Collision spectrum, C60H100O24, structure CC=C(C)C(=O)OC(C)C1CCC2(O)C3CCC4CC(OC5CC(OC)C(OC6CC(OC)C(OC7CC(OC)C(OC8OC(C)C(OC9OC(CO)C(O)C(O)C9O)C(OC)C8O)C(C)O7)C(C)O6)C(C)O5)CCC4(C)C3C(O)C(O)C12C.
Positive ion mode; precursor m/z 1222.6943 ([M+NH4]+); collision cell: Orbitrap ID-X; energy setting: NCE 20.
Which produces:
95.0489 (20), 97.0647 (100, C6H9O+), 113.0595 (15), 145.0859 (30), 161.0807 (8), 273.1338 (20), 315.2325 (16), 333.2429 (20, C21H33O3+), 433.2947 (13, C26H41O5+)
